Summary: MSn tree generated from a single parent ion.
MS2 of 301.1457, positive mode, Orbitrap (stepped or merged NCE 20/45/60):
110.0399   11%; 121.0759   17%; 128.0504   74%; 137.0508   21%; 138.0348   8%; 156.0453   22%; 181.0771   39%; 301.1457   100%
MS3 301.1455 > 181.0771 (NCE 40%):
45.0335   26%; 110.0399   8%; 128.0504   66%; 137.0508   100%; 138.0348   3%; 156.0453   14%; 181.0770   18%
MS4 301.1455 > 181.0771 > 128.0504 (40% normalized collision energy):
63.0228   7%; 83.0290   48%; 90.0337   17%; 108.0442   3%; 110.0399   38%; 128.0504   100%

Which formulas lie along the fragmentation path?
C16H18FN4O+ -(C7H8N2)-> C9H10FN2O+
Adduct	[M+H]+
Formula	C16H17FN4O
Smiles	Cc1nc(C(=O)N2CCN(c3ccccn3)CC2)ccc1F
